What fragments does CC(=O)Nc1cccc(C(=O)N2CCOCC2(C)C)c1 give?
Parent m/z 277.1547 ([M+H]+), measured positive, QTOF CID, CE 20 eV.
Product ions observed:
+ (0-5%): 98.096 / 161.071 / 207.094 / 216.103 | ++ (5-30%): 206.082 / 277.155 | +++ (30-100%): 162.056 / 205.098
Ion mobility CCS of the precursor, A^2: 164.8
